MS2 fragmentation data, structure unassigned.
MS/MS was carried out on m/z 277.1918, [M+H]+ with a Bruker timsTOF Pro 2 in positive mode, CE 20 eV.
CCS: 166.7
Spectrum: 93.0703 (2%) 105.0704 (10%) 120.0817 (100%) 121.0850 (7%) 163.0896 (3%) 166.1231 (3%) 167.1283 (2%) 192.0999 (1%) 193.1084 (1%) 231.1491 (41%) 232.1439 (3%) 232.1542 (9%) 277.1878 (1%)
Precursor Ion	C16H25N2O2+
Formula	C16H24N2O2
Rdbe	6
Smiles	c1ccc(CNC(=O)NC2CCCC2)c(COCC)c1
